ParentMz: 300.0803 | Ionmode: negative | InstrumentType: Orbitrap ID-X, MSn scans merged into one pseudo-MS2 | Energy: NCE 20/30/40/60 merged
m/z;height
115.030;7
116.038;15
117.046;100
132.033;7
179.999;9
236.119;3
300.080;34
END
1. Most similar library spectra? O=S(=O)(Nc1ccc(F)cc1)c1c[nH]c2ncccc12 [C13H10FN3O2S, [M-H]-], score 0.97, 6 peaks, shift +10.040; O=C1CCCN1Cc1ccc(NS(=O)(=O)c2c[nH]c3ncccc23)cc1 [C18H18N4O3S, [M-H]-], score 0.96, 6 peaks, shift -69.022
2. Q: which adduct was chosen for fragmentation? [M-H]-
3. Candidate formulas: C12H13F2N3O4 (+0.5 ppm), C14H17ClFNO3 (-1.7 ppm), C15H15N3O2S (-3.1 ppm), C8H20N3O5PS (+4.8 ppm), C12H17Cl2N5 (+4.9 ppm); 22 CHNOPSFCl formulas within 5 ppm
4. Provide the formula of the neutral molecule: C15H15N3O2S
5. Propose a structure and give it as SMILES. CCc1cccc(NS(=O)(=O)c2c[nH]c3ncccc23)c1
